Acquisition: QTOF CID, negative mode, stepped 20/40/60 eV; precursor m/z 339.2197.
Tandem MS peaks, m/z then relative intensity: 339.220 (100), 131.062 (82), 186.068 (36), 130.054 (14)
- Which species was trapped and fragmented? [M-H]-
- Uncharged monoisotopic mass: 340.2263
- Formulas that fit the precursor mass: C20H28N4O (+2.0 ppm), C10H29FN10S (-3.4 ppm), C14H30F2N4O3 (-4.8 ppm); 21 CHNOPSFCl formulas within 10 ppm
- MolecularFormula: C20H28N4O
- formula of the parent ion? C20H27N4O-
- Assigned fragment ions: 186.068 C10H8N3O-, 131.062 C8H7N2-, 130.054 C8H6N2-
- Compound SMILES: CC1(C)CC2CC(C)(CN2C(=O)NCCc2nc3ccccc3[nH]2)C1
